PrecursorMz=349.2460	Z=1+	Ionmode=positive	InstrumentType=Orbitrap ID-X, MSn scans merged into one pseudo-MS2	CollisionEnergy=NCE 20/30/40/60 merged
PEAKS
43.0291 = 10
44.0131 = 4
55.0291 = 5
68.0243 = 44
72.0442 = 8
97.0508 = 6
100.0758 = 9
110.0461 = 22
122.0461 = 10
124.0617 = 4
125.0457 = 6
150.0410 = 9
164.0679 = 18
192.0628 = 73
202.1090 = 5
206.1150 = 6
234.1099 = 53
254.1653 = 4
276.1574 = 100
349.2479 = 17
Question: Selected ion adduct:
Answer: [M+H]+
Question: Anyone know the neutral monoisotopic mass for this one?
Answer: 348.2386
Question: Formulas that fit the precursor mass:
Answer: C16H28N8O (+0.3 ppm), C16H36N4S2 (+1.7 ppm), C13H29FN8O2 (-2.9 ppm), C14H33N6O2P (-4.4 ppm); 10 CHNOPSFCl formulas within 5 ppm
Question: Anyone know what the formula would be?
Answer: C16H28N8O
Question: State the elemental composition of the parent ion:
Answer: C16H29N8O+
Question: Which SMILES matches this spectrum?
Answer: CCN(CC)C(=O)CN(C#N)c1nc(NC(C)C)nc(NC(C)C)n1
Question: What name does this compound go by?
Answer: 2-[[4,6-bis(isopropylamino)-1,3,5-triazin-2-yl](cyano)amino]-N,N-diethylacetamide
